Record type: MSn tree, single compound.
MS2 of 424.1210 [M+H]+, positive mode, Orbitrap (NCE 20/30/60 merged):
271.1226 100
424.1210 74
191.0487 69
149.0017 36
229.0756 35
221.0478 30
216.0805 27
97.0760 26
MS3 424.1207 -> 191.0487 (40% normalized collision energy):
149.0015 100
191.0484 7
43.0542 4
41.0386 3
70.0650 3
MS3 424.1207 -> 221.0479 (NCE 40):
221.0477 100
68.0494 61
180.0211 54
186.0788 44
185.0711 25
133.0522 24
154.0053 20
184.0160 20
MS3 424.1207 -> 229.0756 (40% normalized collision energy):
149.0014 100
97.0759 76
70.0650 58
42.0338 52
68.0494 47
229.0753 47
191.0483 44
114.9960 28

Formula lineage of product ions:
C18H23ClN5O3S+ -(C7H13N3O2S)-> C11H10ClN2O+
C18H23ClN5O3S+ -(C10H10ClNO)-> C8H13N4O2S+
Formula	C18H22ClN5O3S
Smiles	CC(C)n1cnc(S(=O)(=O)N(C)C2CN(Cc3noc4ccc(Cl)cc34)C2)c1
